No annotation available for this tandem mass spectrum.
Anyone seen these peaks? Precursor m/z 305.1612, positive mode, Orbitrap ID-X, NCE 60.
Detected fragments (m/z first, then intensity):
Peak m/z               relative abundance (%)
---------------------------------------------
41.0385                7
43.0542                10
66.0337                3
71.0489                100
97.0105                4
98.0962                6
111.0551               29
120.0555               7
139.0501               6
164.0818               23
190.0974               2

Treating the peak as [M+H]+ leaves a neutral of 305.1612 - 1.0073 = 304.1539 Da.
We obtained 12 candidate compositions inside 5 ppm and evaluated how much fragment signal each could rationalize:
C15H20N4O3 +1.3 ppm, 98%
C12H21FN4O4 -2.5 ppm, 82%
C10H21ClN8O +4.1 ppm, 82%
C9H21N8O2P +4.7 ppm, 98%
Equal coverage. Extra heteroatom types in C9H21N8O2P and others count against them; C15H20N4O3 stands (+1.3 ppm, RDBE 8).
What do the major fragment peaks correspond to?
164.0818 C8H10N3O+, loss of C7H11NO2
139.0501 C6H7N2O2+, loss of C9H14N2O
120.0555 C6H6N3+, loss of C9H15NO3
111.0551 C5H7N2O+, loss of C10H14N2O2
98.0962 C6H12N+, loss of C9H9N3O3
71.0489 C4H7O+, loss of C11H14N4O2
66.0337 C4H4N+, loss of C11H17N3O3
43.0542 C3H7+, loss of C12H14N4O3
41.0385 C3H5+, loss of C12H16N4O3
For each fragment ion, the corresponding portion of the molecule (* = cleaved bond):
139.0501 *C(=O)N1CCN(C(*)=O)CC1
71.0489 *C1CCCO1
Solution: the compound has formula C15H20N4O3 and SMILES Cc1cncc(C(=O)N2CCN(C(=O)C3CCCO3)CC2)n1.
